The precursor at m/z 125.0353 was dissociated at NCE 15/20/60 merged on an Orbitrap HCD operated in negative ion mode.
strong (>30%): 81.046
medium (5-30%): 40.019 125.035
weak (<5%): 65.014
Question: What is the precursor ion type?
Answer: [M-H]-
Question: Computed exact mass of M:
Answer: 126.0429
Question: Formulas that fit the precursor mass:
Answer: C5H6N2O2 (-2.8 ppm)
Question: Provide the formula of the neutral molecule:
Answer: C5H6N2O2
Question: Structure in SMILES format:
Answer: Cc1cc(C(=O)O)n[nH]1
Question: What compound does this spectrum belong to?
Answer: 5-Methyl-1H-pyrazole-3-carboxylic acid
